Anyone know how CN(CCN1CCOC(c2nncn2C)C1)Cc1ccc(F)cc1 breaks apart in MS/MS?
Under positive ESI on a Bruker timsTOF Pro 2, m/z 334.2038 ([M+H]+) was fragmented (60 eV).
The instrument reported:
83.0300/0.07
109.0454/1.00
110.0720/0.06
112.0764/0.20
Ion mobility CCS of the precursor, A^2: 171.0
